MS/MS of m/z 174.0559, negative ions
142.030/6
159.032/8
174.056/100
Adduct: [M-H]-
Formulas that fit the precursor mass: C10H9NO2 (-0.9 ppm), C5H10ClN5 (+4.0 ppm)
Formula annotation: C10H9NO2
Which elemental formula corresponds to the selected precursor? C10H8NO2-
NPClassifier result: Alkaloids > Tryptophan alkaloids
Exam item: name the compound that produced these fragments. Methyl indole-3-carboxylate
Suggested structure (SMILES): COC(=O)c1c[nH]c2ccccc12
What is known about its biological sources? Aristolochia kaempferi, Aristolochia cucurbitifolia
MS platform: Orbitrap ID-X
Energy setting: 20% (normalized)
